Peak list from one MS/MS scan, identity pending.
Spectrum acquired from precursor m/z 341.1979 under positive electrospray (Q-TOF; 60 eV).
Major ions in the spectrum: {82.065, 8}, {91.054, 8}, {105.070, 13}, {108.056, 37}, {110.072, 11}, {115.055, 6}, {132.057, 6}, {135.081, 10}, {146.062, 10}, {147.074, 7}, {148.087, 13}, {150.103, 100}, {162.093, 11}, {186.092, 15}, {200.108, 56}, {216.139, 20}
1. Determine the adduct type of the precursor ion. [M+H]+
2. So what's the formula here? C19H24N4O2
3. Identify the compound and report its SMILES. COc1cccc2c1CCN(C1CCCN(c3cnn(C)c3)C1=O)C2
